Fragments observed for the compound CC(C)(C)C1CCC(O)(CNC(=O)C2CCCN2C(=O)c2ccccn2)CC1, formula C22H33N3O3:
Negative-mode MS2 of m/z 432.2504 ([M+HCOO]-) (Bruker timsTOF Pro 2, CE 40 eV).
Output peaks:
**30-100%** 175.0878 / 386.2441
**5-30%** 289.1944
**0-5%** 153.0673 / 201.0659 / 203.0822 / 210.1510
CCS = 216.0
